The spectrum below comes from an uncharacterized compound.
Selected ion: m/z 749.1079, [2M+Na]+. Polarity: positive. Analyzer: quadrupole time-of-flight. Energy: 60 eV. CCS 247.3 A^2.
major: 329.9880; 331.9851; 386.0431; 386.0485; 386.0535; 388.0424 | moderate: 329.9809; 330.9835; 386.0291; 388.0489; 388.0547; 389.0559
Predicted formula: C16H18BrN3O2. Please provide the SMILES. CC(C)(C)c1noc(C2CCN(c3ccccc3Br)C2=O)n1. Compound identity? 1-(2-bromophenyl)-3-(3-tert-butyl-1,2,4-oxadiazol-5-yl)pyrrolidin-2-one.
